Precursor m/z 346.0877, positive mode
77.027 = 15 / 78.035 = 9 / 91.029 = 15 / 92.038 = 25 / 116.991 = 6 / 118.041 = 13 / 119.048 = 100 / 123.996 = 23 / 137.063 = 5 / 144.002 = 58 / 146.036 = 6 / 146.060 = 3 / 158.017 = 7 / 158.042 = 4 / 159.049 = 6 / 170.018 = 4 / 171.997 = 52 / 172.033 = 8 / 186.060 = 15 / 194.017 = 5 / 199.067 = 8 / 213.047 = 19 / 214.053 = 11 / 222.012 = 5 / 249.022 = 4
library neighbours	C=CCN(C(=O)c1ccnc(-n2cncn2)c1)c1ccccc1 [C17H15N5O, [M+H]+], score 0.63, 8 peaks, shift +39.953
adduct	[M+H]+
formula	C16H13ClFN5O
groups	amide, benzene ring, pyridine, aryl fluoride, aryl chloride
smiles	c1c(C(=O)N(CC)c2ccc(Cl)cc2F)ccnc1-n1cncn1
instrument	Bruker timsTOF Pro 2
collision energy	60 eV
ccs	183.4
